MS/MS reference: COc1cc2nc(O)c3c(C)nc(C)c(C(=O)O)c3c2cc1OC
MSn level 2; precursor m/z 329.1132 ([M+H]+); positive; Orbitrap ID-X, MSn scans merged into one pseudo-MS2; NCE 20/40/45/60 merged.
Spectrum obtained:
329.1132,100%
314.0897,12%
313.0818,35%
285.0870,48%
269.0919,23%
268.0841,8%
267.0762,9%
241.0970,9%
239.0813,5%
223.0865,8%
212.0944,9%
211.0865,7%
